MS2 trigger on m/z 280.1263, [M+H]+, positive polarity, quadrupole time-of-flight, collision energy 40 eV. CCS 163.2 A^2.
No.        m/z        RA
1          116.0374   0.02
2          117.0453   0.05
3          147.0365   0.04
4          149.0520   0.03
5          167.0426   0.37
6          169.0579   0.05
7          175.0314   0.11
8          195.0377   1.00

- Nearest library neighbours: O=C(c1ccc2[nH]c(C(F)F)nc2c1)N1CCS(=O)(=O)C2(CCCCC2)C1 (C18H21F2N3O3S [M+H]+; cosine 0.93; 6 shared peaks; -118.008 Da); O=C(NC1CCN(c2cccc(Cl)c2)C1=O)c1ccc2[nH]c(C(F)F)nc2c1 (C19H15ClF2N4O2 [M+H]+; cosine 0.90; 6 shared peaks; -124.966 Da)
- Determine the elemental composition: C14H15F2N3O
- Assign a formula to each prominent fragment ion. 195.0377 C9H5F2N2O+; 175.0314 C9H4FN2O+; 169.0579 C8H7F2N2+; 167.0426 C8H5F2N2+
- Which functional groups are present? amide, benzene ring, imidazole
- Which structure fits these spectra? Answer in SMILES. CCC1CCN1C(=O)c1ccc2[nH]c(C(F)F)nc2c1
- Identify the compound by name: 2-(difluoromethyl)-5-(2-ethylazetidine-1-carbonyl)-1H-1,3-benzodiazole
